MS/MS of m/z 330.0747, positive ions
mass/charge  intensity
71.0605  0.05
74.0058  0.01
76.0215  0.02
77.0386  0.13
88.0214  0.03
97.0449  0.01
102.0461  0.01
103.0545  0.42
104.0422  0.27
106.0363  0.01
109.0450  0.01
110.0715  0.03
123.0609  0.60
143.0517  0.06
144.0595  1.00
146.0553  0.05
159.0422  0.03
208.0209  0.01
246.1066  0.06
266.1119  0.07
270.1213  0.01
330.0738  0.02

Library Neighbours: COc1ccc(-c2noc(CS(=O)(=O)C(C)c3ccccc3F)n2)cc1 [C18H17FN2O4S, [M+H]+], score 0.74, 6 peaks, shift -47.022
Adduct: [M+H]+
Candidate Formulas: C15H11F4NO3 (-0.3 ppm), C14H20NO2PS2 (+0.4 ppm), C13H16FN3O2S2 (+1.9 ppm), C10H15ClF3N5S (-4.4 ppm); 79 CHNOPSFCl formulas within 10 ppm
Formula: C13H16FN3O2S2
Fragments: 144.0595 C5H10N3S+, 123.0609 C8H8F+, 103.0545 C8H7+
Smiles: CC(c1ccccc1F)S(=O)(=O)Cc1nsc(N(C)C)n1
Instrument: Bruker timsTOF Pro 2
Collision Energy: stepped 20/40/60 eV
Ccs: 167.7
